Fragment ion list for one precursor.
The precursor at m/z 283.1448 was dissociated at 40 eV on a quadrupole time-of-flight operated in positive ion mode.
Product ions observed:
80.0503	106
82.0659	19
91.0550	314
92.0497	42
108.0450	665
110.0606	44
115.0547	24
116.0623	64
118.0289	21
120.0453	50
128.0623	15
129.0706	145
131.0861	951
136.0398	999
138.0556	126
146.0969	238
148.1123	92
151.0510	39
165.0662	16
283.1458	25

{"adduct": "[M+H]+", "neutral_mass": "282.1368", "precursor_ion": "C17H19N2O2+", "fragments": "136.0398 C7H6NO2+, 131.0861 C10H11+, 108.0450 C6H6NO+", "formula": "C17H18N2O2", "rdbe": "10", "groups": "amide; benzene ring; pyridine; pyrrolidine", "smiles": "Cc1cc(=O)[nH]cc1C(=O)N1CCCC1c1ccccc1"}
